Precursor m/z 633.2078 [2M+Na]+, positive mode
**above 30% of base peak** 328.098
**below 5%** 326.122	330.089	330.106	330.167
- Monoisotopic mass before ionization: 305.1086
- From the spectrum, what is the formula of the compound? C16H19NO3S
- Double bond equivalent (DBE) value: 8
- Instrument: Bruker timsTOF Pro 2
- Energy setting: stepped 20/40/60 eV
